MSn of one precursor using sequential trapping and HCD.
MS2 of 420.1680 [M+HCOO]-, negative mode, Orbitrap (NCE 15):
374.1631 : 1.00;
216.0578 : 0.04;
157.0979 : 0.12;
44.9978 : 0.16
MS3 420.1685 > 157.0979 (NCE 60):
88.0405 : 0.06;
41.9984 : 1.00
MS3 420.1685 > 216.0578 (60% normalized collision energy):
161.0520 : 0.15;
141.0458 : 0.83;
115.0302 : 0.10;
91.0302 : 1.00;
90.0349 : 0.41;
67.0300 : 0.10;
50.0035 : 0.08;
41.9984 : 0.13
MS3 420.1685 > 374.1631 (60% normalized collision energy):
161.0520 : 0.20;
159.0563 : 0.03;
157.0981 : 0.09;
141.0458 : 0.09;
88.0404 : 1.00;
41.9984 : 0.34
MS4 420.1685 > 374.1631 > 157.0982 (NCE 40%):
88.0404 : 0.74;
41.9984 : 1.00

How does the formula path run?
C19H23FN5O5- -(C12H10FN3O3)-> C7H13N2O2-
C19H23FN5O5- -(C8H16N2O4)-> C11H7FN3O-
C19H23FN5O5- -(CH2O2)-> C18H21FN5O3- -(C11H8FN3O)-> C7H13N2O2-
Best-fit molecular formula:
C18H22FN5O3
2D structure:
COCC(=O)N1CCN(C(=O)NCc2ccc(-n3ccnc3)c(F)c2)CC1
What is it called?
N-{[3-fluoro-4-(1H-imidazol-1-yl)phenyl]methyl}-4-(2-methoxyacetyl)piperazine-1-carboxamide
